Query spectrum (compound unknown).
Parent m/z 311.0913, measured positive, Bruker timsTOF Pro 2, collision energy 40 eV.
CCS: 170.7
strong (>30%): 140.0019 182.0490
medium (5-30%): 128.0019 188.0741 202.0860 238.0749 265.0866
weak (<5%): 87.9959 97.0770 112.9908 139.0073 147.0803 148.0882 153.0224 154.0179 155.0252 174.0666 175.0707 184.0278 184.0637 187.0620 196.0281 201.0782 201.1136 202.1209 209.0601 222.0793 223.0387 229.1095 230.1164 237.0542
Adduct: [M+H]+
Formula: C13H15ClN4O3
Name: 1-[5-chloro-2-(pyrrolidin-1-yl)pyrimidine-4-amido]cyclopropane-1-carboxylic acid
Smiles: O=C(NC1(C(=O)O)CC1)c1nc(N2CCCC2)ncc1Cl
